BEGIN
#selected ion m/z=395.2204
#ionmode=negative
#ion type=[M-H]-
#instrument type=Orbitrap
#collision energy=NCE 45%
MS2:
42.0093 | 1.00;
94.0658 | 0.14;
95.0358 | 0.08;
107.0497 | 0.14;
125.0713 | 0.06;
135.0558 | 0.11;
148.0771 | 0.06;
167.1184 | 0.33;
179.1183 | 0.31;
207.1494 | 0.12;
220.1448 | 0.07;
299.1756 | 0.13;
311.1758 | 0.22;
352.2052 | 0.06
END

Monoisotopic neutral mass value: 396.2274. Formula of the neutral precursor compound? C21H28N6O2. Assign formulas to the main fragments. 311.1758 C19H23N2O2-; 179.1183 C10H15N2O-; 167.1184 C9H15N2O-; 107.0497 C7H7O-; 94.0658 C6H8N-. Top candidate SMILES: c1(CCC(=O)N2CCC(NC(=O)C3CCc4nnnn4CC3)CC2)ccccc1.
